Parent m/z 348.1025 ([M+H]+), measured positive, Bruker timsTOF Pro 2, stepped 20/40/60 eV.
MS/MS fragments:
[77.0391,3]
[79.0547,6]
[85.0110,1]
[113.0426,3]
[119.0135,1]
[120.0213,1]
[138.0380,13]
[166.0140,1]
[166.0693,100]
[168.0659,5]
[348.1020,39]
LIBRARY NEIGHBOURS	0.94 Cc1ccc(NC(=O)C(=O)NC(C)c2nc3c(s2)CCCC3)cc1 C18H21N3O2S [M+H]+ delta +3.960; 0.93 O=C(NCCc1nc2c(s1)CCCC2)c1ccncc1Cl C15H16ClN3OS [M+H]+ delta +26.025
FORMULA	C16H17N3O4S
SMILES	O=C(NCCc1nc2c(s1)CCCC2)c1ccc([N+](=O)[O-])c(O)c1
